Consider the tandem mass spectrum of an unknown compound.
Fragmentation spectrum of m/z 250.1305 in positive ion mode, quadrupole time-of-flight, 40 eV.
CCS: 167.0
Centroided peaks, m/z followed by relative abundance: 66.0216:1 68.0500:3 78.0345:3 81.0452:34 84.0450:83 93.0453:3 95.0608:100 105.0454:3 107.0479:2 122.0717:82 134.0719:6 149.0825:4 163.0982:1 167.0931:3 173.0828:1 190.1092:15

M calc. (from [M+H]+): 250.1305 - 1.0073 = 249.1232 Da
A 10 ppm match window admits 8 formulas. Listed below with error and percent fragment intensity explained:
C8H16FN5O3 -2.0 ppm, 73%
C11H15N5O2 +2.6 ppm, 100%
C9H20N3O3P -4.0 ppm, 71%
C6H16ClN9 +6.0 ppm, 68%
C10H19NO6 +8.0 ppm, 32%
Given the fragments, C11H15N5O2 is the most plausible formula (+2.6 ppm; RDBE 7).
Proposed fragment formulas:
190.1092 C9H12N5+, loss of C2H4O2
122.0717 C6H8N3+, loss of C5H8N2O2
95.0608 C5H7N2+, loss of C6H9N3O2
84.0450 C4H6NO+, loss of C7H10N4O
81.0452 C4H5N2+, loss of C7H11N3O2
Proposed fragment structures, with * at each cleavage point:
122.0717 *c1cc(C)nc(NC)n1
95.0608 *c1cc(C)nc(*)n1
84.0450 *C1CNC(=O)C1
Best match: CNc1nc(C)cc(C(=O)NC2CNC(=O)C2)n1 [C11H15N5O2]
